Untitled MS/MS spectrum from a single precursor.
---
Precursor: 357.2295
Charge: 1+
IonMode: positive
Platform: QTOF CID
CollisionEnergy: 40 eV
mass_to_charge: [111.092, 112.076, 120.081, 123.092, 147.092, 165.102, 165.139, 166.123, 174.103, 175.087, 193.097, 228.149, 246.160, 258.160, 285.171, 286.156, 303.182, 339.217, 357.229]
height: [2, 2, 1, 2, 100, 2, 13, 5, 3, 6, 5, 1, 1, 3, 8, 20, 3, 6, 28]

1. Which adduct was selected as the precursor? [M+H]+
2. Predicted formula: C20H28N4O2
3. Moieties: amide; aniline nitrogen; pyridine; piperidine; pyrrolidine
4. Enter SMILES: O=C(NCC1CC1)C1CCCN(C(=O)c2cc(N3CCCC3)ccn2)C1
